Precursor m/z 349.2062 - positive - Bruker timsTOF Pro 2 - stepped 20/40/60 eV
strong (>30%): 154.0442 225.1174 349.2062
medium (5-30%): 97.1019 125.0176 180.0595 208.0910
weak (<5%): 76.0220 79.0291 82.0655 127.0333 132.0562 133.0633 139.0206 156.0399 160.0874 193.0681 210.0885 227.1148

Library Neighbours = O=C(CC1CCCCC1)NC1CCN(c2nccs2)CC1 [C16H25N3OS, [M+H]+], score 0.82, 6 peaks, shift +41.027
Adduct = [M+H]+
Formula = C18H28N4OS
Smiles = CSc1ccc(N2CCC(NC(=O)CC3CCCCC3)CC2)nn1
